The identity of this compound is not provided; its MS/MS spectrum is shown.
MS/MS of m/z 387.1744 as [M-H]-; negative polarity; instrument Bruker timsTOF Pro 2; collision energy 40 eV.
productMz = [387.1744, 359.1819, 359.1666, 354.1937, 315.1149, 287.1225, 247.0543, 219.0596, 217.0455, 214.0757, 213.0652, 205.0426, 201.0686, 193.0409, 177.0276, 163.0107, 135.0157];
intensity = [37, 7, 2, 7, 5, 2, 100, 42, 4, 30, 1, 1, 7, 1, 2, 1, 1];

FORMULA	C21H28N2O3S
GROUPS	amide; lactam; thioether; benzene ring
NAME	N-{3-ethoxyspiro[3.5]nonan-1-yl}-N-methyl-3-oxo-3,4-dihydro-2H-1,4-benzothiazine-6-carboxamide
SMILES	CCOC1CC(N(C)C(=O)c2ccc3c(c2)NC(=O)CS3)C12CCCCC2
